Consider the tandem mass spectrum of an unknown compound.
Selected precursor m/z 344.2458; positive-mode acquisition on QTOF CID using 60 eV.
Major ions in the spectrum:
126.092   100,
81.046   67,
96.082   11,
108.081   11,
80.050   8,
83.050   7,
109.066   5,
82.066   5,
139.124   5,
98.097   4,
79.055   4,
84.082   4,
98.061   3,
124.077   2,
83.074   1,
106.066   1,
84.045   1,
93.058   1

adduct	[M+H]+
formula	C19H29N5O
groups	tertiary amine; piperidine; pyrazole
smiles	c1cc(CN2CCCC(Cc3nc(C4CCCCCC4)no3)C2)n[nH]1
